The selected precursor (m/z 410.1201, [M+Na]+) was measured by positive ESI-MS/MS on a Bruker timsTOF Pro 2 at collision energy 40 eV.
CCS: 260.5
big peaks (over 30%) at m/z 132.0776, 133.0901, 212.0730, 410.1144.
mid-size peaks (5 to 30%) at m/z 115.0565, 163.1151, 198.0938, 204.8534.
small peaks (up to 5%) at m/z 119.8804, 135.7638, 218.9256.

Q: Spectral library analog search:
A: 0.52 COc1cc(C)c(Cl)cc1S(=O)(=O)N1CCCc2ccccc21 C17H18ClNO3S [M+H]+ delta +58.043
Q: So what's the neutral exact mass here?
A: 387.1304
Q: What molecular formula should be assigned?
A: C21H22FNO3S
Q: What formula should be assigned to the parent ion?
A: C21H22FNNaO3S+
Q: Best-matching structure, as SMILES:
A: Cc1c(CS(C)(=O)=O)cccc1NCc1ccc(-c2cccc(F)c2C)o1
